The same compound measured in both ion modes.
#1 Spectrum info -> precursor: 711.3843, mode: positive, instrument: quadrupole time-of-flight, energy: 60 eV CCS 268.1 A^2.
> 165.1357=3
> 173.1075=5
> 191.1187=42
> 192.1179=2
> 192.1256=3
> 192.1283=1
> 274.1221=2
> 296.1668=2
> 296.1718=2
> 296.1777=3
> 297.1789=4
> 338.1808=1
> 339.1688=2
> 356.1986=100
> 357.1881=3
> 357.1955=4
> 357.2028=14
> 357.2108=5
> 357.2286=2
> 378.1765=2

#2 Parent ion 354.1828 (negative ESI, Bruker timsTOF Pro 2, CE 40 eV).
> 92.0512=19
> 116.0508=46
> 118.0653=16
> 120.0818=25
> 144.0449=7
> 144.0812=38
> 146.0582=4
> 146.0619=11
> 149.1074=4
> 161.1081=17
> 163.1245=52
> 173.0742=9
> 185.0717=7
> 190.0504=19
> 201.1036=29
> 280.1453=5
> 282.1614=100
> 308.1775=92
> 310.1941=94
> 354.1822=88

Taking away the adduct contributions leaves 355.1885 from 711.3843 as [2M+H]+, 355.1901 from 354.1828 as [M-H]-.
1. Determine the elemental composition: C20H25N3O3
2. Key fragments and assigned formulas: from the [M-H]- precursor, 310.1941 C19H24N3O-, 308.1775 C19H22N3O-, 282.1614 C17H20N3O-, 163.1245 C10H15N2-, 116.0508 C8H6N-
3. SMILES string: Cn1cc(C(=O)Nc2ccc(CCC(=O)O)cc2)c(C2CCCCC2)n1
